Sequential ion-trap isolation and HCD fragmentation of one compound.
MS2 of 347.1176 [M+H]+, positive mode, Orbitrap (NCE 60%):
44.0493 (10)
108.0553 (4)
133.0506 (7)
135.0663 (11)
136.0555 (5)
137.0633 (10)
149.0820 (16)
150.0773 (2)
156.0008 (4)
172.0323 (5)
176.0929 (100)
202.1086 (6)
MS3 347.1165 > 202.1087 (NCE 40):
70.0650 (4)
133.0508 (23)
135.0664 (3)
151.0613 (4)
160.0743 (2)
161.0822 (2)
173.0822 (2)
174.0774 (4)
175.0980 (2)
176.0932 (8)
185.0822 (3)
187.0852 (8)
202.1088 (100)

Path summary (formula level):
C16H17ClFN6+ -(C6H5ClFN)-> C10H12N5+
FORMULA: C16H16ClFN6
SMILES: Cn1cnc2c(N3CCN(c4ccc(F)c(Cl)c4)CC3)ncnc21
